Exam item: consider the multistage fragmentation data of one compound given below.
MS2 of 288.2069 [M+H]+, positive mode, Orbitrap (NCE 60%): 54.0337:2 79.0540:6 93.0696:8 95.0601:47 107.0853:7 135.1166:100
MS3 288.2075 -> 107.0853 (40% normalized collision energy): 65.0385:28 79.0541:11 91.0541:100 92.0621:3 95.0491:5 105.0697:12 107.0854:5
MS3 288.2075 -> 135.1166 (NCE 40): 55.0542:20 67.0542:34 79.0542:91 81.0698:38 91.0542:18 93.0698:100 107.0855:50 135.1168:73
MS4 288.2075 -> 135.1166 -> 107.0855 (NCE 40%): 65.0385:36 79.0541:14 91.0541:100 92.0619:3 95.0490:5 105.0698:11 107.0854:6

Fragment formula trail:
C17H26N3O+ -(C9H15N3O)-> C8H11+
C17H26N3O+ -(C7H11N3O)-> C10H15+ -(C2H4)-> C8H11+
formula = C17H25N3O
smiles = CN(Cc1nccn1C)C(=O)C12CC3CC(CC(C3)C1)C2
